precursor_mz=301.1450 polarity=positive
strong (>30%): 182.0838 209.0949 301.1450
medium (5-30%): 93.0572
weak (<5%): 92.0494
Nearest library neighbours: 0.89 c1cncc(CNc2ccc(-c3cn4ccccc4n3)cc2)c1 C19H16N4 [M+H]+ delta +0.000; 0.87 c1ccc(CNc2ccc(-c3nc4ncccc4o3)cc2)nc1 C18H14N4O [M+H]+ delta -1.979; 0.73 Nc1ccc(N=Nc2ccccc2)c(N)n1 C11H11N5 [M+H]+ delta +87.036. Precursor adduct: [M+H]+. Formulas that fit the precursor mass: C19H16N4 (+0.8 ppm), C8H21FN6O3S (-0.9 ppm), C15H21FO5 (+1.4 ppm), C9H25N4O3PS (-2.6 ppm); 17 CHNOPSFCl formulas within 5 ppm. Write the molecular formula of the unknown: C19H16N4. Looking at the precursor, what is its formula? C19H17N4+. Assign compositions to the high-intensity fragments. 209.0949 C13H11N3+, 182.0838 C12H10N2+, 93.0572 C6H7N+. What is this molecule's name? 3-(1H-benzimidazol-2-yl)-N-(3-pyridinylmethyl)aniline. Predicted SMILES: c1cncc(CNc2cccc(-c3nc4ccccc4[nH]3)c2)c1. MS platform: Orbitrap ID-X. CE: NCE 20/45/60 merged.
